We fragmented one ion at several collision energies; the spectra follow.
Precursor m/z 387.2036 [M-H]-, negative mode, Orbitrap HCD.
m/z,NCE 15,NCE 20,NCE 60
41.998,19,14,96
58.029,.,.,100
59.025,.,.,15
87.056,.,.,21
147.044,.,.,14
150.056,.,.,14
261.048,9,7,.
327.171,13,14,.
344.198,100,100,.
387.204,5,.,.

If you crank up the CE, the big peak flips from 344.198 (C19H26N3O3-) to 58.029 (C2H4NO-).
{"fragments": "344.198 C19H26N3O3-, 327.171 C19H23N2O3-, 150.056 C8H8NO2-, 147.044 C9H7O2-, 87.056 C3H7N2O-, 59.025 CH3N2O-, 58.029 C2H4NO-, 41.998 CNO-", "formula": "C20H28N4O4", "smiles": "COc1cc(C)ccc1C(=O)N1CCC2(NC(=O)CCNC(N)=O)CCCC12", "name": "3-(carbamoylamino)-N-[1-(2-methoxy-4-methylbenzoyl)-octahydrocyclopenta[b]pyrrol-3a-yl]propanamide"}
